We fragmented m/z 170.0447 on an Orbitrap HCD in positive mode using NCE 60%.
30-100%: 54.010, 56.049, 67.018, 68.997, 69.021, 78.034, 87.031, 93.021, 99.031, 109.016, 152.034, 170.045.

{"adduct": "[M+H]+", "formula": "C7H7NO4", "smiles": "COc1cc[nH]c(=O)c1C(=O)O"}
